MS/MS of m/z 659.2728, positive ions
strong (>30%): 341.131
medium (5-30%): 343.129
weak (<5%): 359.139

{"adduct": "[2M+Na]+", "formula": "C14H23FN2O3S", "instrument": "Bruker timsTOF Pro 2", "collision_energy": "20 eV", "ccs": "275.2"}
